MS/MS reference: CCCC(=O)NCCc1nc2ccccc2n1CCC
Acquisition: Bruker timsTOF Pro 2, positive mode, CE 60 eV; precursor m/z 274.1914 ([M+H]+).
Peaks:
strong (>30%): 92.050 145.077 [C9H9N2+]
medium (5-30%): 119.061 [C7H7N2+] 132.068 [C8H8N2+] 133.077 [C8H9N2+]
weak (<5%): 131.061 [C8H7N2+] 157.077 [C10H9N2+] 187.124 [C12H15N2+]
CCS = 167.4
